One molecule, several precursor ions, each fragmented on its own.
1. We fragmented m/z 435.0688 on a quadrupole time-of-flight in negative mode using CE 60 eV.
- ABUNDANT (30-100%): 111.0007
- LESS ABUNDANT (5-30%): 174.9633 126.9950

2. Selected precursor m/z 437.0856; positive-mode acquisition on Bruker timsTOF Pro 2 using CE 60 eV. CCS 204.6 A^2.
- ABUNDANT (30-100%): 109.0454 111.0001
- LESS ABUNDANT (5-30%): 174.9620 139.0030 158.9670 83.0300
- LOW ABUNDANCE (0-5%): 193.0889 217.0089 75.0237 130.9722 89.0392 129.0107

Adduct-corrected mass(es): 436.0761 from 435.0688 as [M-H]-, 436.0783 from 437.0856 as [M+H]+.
Formula: C19H18ClFN4O3S
Fragments: from the [M+H]+ precursor, 174.9620 C6H4ClO2S+, 158.9670 C6H4ClOS+, 111.0001 C6H4Cl+, 109.0454 C7H6F+
Smiles: O=C(CCCS(=O)(=O)c1ccc(Cl)cc1)Nc1ncn(Cc2cccc(F)c2)n1
